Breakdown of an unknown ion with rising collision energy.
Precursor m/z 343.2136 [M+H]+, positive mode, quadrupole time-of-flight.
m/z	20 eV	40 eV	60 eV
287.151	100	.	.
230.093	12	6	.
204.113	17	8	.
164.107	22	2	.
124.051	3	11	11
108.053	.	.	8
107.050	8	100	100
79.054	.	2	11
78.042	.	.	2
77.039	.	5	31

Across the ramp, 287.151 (C15H19N4O2+) is the base peak at the low end and 107.050 (C7H7O+) at the high end.
{"fragments": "287.151 C15H19N4O2+; 230.093 C12H12N3O2+; 204.113 C11H14N3O+; 164.107 C10H14NO+; 124.051 C5H6N3O+; 107.050 C7H7O+; 79.054 C6H7+; 77.039 C6H5+", "formula": "C19H26N4O2", "smiles": "Cc1cc(NC(=O)N(Cc2cccc(O)c2)C2CC2)n(C(C)(C)C)n1"}
